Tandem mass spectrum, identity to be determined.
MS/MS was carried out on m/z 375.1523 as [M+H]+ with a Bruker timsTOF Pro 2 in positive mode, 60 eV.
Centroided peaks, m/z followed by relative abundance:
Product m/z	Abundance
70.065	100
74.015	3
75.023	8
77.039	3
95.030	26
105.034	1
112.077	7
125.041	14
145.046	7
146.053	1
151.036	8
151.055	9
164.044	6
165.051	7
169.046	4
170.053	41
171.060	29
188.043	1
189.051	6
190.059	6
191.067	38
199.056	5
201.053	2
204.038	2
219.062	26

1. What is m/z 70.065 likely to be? C4H8N+
2. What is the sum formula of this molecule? C20H20F2N2O3
3. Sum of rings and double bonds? 11
4. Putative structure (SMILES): CC(=O)N1CCCC1C(=O)NCc1ccc(Oc2ccccc2F)c(F)c1
